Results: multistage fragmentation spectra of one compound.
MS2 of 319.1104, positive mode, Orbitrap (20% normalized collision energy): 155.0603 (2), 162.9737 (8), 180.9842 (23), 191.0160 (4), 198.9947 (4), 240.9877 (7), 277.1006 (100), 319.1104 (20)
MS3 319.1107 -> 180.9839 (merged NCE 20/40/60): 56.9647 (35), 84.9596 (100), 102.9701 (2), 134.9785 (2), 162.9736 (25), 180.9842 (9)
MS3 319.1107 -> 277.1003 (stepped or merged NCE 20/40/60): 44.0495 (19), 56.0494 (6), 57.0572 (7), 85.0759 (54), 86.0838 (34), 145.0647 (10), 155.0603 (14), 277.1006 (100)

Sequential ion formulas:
C16H19N2O3S+ -(C2H2O)-> C14H17N2O2S+
1. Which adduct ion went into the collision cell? [M+H]+
2. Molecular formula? C16H18N2O3S
3. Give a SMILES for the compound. CC(=O)N1CCN(S(=O)(=O)c2cccc3ccccc23)CC1
